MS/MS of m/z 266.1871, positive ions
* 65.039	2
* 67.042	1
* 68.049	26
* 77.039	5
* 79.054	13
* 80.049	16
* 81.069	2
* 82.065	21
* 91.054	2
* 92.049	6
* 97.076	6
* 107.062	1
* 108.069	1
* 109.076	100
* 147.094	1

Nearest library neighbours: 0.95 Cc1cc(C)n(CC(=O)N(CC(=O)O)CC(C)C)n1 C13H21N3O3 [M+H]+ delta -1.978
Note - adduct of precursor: [M+H]+
Determine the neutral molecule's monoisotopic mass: 265.1790
Candidate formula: C14H23N3O2
What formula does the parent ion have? C14H24N3O2+
Annotate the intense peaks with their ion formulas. 109.076 C6H9N2+; 82.065 C5H8N+; 80.049 C5H6N+; 79.054 C6H7+; 68.049 C4H6N+
Putative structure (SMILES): Cc1cc(C)n(CC(=O)N2CC(C)OCC2(C)C)n1
Which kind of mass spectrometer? Bruker timsTOF Pro 2
CE: 60 eV
CCS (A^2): 165.9
